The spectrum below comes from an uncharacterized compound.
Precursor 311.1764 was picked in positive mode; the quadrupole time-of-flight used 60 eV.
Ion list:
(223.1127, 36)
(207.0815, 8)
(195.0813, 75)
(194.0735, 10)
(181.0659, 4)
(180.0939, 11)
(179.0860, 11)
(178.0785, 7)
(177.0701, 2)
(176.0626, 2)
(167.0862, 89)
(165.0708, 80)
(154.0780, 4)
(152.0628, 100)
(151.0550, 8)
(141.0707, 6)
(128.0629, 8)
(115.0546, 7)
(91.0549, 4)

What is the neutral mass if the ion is [M+H]+? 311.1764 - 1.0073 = 310.1691 Da.
Candidates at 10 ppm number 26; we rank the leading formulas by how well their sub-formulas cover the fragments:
C19H22N2O2 +3.2 ppm, 100%
C12H19FN8O +8.2 ppm, 98%
C24H22 -9.8 ppm, 72%
C9H20F2N8O2 +4.5 ppm, 69%
Top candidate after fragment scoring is C19H22N2O2 at +3.2 ppm with RDBE 10.
Proposed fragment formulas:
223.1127 C16H15O+, loss of C3H8N2O
195.0813 C14H11O+, loss of C5H12N2O
194.0735 C14H10O+, loss of C5H13N2O
180.0939 C14H12+, loss of C5H11N2O2
179.0860 C14H11+, loss of C5H12N2O2
167.0862 C13H11+, loss of C6H12N2O2
165.0708 C13H9+, loss of C6H14N2O2
152.0628 C12H8+, loss of C7H15N2O2
151.0550 C12H7+, loss of C7H16N2O2
Substructures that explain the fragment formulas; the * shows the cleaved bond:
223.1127 *Cc1ccc(-c2ccc3c(c2)CCCO3)cc1
Candidate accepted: CNCC(=O)NCc1ccc(-c2ccc3c(c2)CCCO3)cc1, C19H22N2O2.
